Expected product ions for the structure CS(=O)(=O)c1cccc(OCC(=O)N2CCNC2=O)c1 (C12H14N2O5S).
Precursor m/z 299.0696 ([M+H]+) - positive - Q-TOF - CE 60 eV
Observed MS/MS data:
# HIGH (>30%)
127.0512 [C5H7N2O2+], 70.0293 [C3H4NO+]
# MID (5-30%)
99.0567 [C4H7N2O+], 94.0413 [C6H6O+], 123.0448, 77.0378 [C6H5+], 77.0407, 65.0415, 78.0424
# LOW (<5%)
85.0527 [C4H7NO+], 97.0101 [C5H5S+], 250.9884 [C10H5NO5S+], 95.0515, 75.0073, 104.0489 [C7H6N+]
CCS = 159.6
